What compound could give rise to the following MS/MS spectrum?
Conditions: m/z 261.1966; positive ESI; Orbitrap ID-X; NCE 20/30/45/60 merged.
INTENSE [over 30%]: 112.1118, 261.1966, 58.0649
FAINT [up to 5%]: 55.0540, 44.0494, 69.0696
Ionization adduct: [M+H]+. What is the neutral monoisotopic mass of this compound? 260.1889. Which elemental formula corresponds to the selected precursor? C16H25N2O+. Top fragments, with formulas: 112.1118 C7H14N+; 58.0649 C3H8N+; 55.0540 C4H7+. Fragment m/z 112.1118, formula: C7H14N+. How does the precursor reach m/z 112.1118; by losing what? C9H11NO. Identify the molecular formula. C16H24N2O. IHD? 6. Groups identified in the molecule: amide, tertiary amine, benzene ring. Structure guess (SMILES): C1CCCCCN1CC(=O)Nc1c(C)cccc1C. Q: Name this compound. Pincainide.
